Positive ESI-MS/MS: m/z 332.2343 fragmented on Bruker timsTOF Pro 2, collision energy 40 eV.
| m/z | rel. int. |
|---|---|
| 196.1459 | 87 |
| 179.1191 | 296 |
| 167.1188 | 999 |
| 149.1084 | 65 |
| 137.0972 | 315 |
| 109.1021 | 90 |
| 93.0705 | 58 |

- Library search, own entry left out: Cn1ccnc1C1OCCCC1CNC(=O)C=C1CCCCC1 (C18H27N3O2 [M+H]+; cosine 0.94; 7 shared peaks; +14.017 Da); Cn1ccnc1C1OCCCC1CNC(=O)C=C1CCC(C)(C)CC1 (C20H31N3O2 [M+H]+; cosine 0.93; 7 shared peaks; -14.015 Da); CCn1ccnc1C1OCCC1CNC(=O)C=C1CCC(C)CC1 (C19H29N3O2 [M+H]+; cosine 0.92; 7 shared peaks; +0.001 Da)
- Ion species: [M+H]+
- Molecular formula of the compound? C19H29N3O2
- Give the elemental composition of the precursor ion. C19H30N3O2+
- Top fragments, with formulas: 196.1459 C10H18N3O+, 179.1191 C10H15N2O+, 167.1188 C9H15N2O+, 137.0972 C9H13O+, 109.1021 C8H13+
- SMILES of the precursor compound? CC1CCC(=CC(=O)NCC2CCCOC2c2nccn2C)CC1
- Which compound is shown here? N-{[(2R,3S)-2-(1-methyl-1H-imidazol-2-yl)oxan-3-yl]methyl}-2-(4-methylcyclohexylidene)acetamide
